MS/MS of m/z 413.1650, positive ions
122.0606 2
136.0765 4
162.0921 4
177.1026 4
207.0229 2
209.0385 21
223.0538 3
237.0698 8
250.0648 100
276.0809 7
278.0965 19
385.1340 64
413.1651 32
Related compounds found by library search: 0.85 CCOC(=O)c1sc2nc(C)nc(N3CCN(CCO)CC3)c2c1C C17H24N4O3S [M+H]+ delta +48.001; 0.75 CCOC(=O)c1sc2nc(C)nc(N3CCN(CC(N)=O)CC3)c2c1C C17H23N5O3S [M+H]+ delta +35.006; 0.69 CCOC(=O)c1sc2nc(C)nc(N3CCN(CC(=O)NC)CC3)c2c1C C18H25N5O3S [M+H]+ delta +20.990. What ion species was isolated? [M+H]+. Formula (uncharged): C21H24N4O3S. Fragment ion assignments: 385.1340 C19H21N4O3S+; 162.0921 C10H12NO+; 136.0765 C8H10NO+. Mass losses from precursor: C2H4 (ethylene) to 385.1340. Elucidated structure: C1CN(c2nc(C)nc3sc(C(=O)OCC)c(C)c23)CCN1c1ccc(O)cc1. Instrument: Bruker timsTOF Pro 2. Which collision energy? 40 eV. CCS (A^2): 206.1.
